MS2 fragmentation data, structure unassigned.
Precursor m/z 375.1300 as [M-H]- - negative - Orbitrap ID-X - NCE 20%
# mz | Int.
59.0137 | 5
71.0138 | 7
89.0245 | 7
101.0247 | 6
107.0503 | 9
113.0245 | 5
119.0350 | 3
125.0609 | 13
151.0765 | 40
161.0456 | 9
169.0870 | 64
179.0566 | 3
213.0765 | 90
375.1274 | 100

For [M-H]- the neutral molecule weighs 375.1300 + 1.0073 = 376.1373.
Only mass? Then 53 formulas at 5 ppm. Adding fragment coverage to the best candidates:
C11H21N8O5P +0.1 ppm, 100%
C12H21ClN8O4 -0.4 ppm, 100%
C12H20F4N4O5 +0.8 ppm, 100%
C16H24O10 +0.9 ppm, 100%
C17H20N4O6 -2.7 ppm, 100%
Tie-break: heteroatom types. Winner C16H24O10 (+0.9 ppm, RDBE 5); runner-up C17H20N4O6 needs more element kinds.
What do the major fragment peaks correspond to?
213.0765 C10H13O5-, loss of an anhydrohexose (C6H10O5)
169.0870 C9H13O3-, loss of C7H10O7
161.0456 C6H9O5-, loss of C10H14O5
151.0765 C9H11O2-, loss of C7H12O8
125.0609 C7H9O2-, loss of C9H14O8
107.0503 C7H7O-, loss of C9H16O9
101.0247 C4H5O3-, loss of C12H18O7
89.0245 C3H5O3-, loss of C13H18O7
71.0138 C3H3O2-, loss of C13H20O8
Substructures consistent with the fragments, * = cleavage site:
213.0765 *OC1OC=C(C(=O)O)C2CCC(C)(O)C12
161.0456 *C1OC(CO)C(O)C(O)C1O
151.0765 *C1=COC(*)C2C1CCC2(C)O
101.0247 *C(O)C(O)C(*)CO
Natural-product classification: Terpenoids / Monoterpenoids / Iridoids monoterpenoids
Identification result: Mussaenosidic acid (C16H24O10) with SMILES CC1(O)CCC2C(C(=O)O)=COC(OC3OC(CO)C(O)C(O)C3O)C21.
